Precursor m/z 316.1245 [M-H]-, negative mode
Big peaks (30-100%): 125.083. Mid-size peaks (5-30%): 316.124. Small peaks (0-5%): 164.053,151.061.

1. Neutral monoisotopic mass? 317.1310
2. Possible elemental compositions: C7H21ClFN9S (+1.4 ppm), C15H19N5OS (+2.3 ppm), C17H17F2N3O (-6.9 ppm), C8H24N5O4PS (+9.8 ppm); 41 CHNOPSFCl formulas within 10 ppm
3. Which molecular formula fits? C15H19N5OS
4. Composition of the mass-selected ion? C15H18N5OS-
5. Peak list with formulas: 125.083 C5H9N4-
6. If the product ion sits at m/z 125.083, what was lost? C10H9NOS
7. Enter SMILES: O=C(NCCCc1nc[nH]n1)NC1CCSc2ccccc21
8. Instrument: Bruker timsTOF Pro 2
9. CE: 20 eV
10. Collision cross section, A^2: 173.6
